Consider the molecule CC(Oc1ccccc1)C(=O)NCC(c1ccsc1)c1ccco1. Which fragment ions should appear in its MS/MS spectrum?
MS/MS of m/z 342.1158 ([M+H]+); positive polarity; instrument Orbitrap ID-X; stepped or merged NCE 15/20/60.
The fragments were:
mz,intensity,formula
65.0382,4,C5H5+
93.0331,17,C6H5O+
93.0695,12,C7H9+
95.0487,8,C6H7O+
109.0103,67,C6H5S+
115.0539,12,
121.0645,50,C8H9O+
126.0369,5,C6H8NS+
134.0181,4,C8H6S+
166.0860,42,C9H12NO2+
177.0366,100,C10H9OS+
274.0897,5,C15H16NO2S+
